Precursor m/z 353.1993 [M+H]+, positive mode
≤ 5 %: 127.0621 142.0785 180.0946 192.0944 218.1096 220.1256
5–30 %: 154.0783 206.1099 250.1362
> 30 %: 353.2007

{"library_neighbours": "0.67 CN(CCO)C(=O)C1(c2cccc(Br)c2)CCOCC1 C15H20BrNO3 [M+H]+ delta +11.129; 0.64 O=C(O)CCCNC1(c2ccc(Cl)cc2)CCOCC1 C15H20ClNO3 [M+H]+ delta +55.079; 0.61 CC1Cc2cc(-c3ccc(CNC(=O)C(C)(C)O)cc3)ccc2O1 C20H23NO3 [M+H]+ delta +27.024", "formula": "C17H25FN4O3", "fragments": "250.1362 C13H17FN3O+; 220.1256 C12H15FN3+; 206.1099 C11H13FN3+; 192.0944 C10H11FN3+; 154.0783 C7H9FN3+; 142.0785 C6H9FN3+", "groups": "amide; alcohol; pyrrolidine; pyrimidine; aryl fluoride", "smiles": "CCc1ncnc(N2CC3COCCC3(C(=O)NCCCO)C2)c1F", "instrument": "Bruker timsTOF Pro 2", "collision_energy": "stepped 20/40/60 eV", "ccs": "185.4"}
